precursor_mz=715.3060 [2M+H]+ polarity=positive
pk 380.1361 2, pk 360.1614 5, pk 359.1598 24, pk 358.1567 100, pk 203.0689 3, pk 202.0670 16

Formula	C19H20FN3O3
Instrument	Bruker timsTOF Pro 2
Collision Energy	40 eV
Ccs	247.9
